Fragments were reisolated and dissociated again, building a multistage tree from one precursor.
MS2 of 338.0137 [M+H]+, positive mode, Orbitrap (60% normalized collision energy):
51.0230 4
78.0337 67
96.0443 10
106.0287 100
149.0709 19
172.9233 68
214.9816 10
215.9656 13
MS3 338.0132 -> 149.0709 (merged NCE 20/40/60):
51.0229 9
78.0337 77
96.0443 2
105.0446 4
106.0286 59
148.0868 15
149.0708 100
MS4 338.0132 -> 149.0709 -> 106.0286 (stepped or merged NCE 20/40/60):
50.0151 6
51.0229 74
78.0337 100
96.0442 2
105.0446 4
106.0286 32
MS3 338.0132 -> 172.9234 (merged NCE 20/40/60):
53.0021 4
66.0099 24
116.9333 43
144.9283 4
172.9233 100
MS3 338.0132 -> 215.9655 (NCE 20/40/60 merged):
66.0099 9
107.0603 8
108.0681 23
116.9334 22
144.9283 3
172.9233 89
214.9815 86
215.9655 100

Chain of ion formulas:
C13H13BrN3O3+ -(C5H4BrNO2)-> C8H9N2O+ -(C2H5N)-> C6H4NO+
C13H13BrN3O3+ -(C8H11N3O)-> C5H2BrO2+
C13H13BrN3O3+ -(C6H6N2O)-> C7H7BrNO2+
1. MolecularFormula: C13H12BrN3O3
2. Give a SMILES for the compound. O=C(NCCNC(=O)c1ccc(Br)o1)c1cccnc1
3. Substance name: N-(2-{[(5-bromofuran-2-yl)carbonyl]amino}ethyl)pyridine-3-carboxamide
